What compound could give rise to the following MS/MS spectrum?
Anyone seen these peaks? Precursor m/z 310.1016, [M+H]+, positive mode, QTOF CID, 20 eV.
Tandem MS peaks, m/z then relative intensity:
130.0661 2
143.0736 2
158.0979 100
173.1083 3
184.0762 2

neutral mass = 309.0936
precursor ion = C17H16N3OS+
fragments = 158.0979 C11H12N+
formula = C17H15N3OS
rdbe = 12
groups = aniline nitrogen; benzene ring; thiophene
smiles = s1cccc1-c1noc(CN2CC3(CC3)c3ccccc32)n1
